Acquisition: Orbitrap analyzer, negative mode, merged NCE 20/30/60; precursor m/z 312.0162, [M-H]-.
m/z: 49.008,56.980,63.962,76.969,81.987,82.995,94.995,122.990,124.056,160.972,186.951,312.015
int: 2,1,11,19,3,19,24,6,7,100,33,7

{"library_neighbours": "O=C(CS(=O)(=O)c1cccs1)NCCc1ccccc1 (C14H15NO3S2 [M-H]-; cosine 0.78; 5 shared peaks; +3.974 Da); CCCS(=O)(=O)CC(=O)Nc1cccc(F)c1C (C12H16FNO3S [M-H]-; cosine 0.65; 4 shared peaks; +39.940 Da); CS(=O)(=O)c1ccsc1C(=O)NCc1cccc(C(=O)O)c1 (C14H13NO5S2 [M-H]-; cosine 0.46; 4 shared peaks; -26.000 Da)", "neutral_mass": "313.0243", "formula": "C13H12FNO3S2", "smiles": "Cc1ccc(F)cc1NC(=O)CS(=O)(=O)c1cccs1"}
